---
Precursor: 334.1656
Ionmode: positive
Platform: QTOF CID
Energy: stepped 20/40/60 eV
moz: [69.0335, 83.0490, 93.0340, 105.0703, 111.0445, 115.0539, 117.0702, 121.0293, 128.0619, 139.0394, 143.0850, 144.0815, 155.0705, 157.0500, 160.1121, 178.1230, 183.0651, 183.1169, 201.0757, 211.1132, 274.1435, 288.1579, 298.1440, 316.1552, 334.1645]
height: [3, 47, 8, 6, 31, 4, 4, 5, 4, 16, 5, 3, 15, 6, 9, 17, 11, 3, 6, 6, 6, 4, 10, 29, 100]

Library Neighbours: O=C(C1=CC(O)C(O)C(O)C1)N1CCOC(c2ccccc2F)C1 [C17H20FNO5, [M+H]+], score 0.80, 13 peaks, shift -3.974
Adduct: [M+H]+
Formula: C18H23NO5
Fragments: 316.1552 C18H22NO4+, 178.1230 C11H16NO+, 139.0394 C7H7O3+, 111.0445 C6H7O2+, 83.0490 C5H7O+
Smiles: Cc1ccccc1C1CN(C(=O)C2=CC(O)C(O)C(O)C2)CCO1
Name: (1R,2S,3R)-5-[2-(2-methylphenyl)morpholine-4-carbonyl]cyclohex-4-ene-1,2,3-triol
